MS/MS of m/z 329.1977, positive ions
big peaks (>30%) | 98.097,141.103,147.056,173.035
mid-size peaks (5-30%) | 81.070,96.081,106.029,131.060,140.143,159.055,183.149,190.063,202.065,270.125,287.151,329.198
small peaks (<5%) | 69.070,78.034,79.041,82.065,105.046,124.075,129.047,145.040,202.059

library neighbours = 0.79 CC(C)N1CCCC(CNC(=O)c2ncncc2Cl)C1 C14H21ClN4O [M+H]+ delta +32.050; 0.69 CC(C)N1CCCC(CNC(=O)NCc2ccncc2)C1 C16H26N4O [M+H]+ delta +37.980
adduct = [M+H]+
candidate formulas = C18H24N4O2 (+1.5 ppm), C13H30FN2O4P (-7.0 ppm), C15H28N4O2S (-8.8 ppm), C13H22F2N8 (-9.5 ppm), C14H20N10 (+9.7 ppm); 30 CHNOPSFCl formulas within 10 ppm
formula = C18H24N4O2
precursor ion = C18H25N4O2+
fragments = 183.149 C10H19N2O+, 173.035 C9H5N2O2+, 147.056 C8H7N2O+, 141.103 C7H13N2O+, 98.097 C6H12N+
smiles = CC(C)N1CCC(CCNC(=O)c2cc(-c3cccnc3)on2)C1
instrument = Bruker timsTOF Pro 2
collision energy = 40 eV
ccs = 188.2
